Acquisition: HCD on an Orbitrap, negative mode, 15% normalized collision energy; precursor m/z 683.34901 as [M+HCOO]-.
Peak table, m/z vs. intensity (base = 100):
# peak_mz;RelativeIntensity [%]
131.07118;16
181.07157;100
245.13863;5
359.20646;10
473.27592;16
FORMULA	C30H54O14
CLASS	Organic acids and derivatives > Peptidomimetics > Depsipeptides
SMILES	CCC(C)C(O)C(=O)OC(C(=O)OC(C(=O)OC(C(=O)OCC(O)C(O)C(O)C(O)CO)C(C)CC)C(C)CC)C(C)CC
